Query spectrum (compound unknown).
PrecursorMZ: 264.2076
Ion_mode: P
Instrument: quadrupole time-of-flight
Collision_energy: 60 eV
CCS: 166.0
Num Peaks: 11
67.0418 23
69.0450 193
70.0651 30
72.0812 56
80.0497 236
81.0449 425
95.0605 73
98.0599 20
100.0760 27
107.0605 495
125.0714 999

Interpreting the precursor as [M+H]+ gives M = 264.2076 - 1.0073, i.e. 263.2003 Da.
5 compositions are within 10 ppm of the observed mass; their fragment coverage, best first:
C15H25N3O +2.1 ppm, 100%
C13H30NO2P -4.2 ppm, 82%
C8H22FN9 +8.0 ppm, 14%
C12H26FN3O2 -2.2 ppm, 4%
C14H30ClNO -4.8 ppm, 2%
Unlike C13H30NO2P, C15H25N3O can explain m/z 69.0450, namely as C3H5N2+.
Selected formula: C15H25N3O (error +2.1 ppm, RDBE 5).
Fragment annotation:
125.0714 C6H9N2O+, loss of C9H17N
107.0605 C6H7N2+, loss of C9H19NO
81.0449 C4H5N2+, loss of C11H21NO
80.0497 C5H6N+, loss of C10H20N2O
69.0450 C3H5N2+, loss of C12H21NO
Which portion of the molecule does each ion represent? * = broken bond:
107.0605 *CC(*)Cn1cccn1
81.0449 *Cn1cccn1
69.0450 *n1cccn1
Solution: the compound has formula C15H25N3O and SMILES c1cnn(CC2CN(CC3CCCCC3)CCO2)c1.
